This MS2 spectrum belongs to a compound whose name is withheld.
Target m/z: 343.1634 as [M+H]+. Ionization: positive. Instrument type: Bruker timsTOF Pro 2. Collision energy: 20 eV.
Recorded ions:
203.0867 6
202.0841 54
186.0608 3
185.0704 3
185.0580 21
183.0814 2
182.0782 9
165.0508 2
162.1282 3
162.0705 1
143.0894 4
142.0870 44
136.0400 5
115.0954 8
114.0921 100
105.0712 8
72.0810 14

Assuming [M+H]+, what neutral mass results? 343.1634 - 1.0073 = 342.1561 Da.
Elemental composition C17H21F3N2O2 (+1.8 ppm, RDBE 7), picked from 55 formulas within 10 ppm.
MS2 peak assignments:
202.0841 C10H11F3N+, loss of C7H11NO2
185.0580 C10H8F3+, loss of C7H14N2O2
142.0870 C7H12NO2+, loss of C10H10F3N
136.0400 C7H6NO2+, loss of C10H16F3N
114.0921 C6H12NO+, loss of C11H10F3NO
72.0810 C4H10N+, loss of C13H12F3NO2; valine immonium
Each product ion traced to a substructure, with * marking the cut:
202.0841 *NC1CC1c1ccccc1C(F)(F)F
185.0580 *C1CC1c1ccccc1C(F)(F)F
142.0870 *C(=O)C(NC(C)=O)C(C)C
114.0921 *C(NC(C)=O)C(C)C
These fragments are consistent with 2-acetamido-3-methyl-N-{2-[2-(trifluoromethyl)phenyl]cyclopropyl}butanamide, C17H21F3N2O2 (CC(=O)NC(C(=O)NC1CC1c1ccccc1C(F)(F)F)C(C)C).
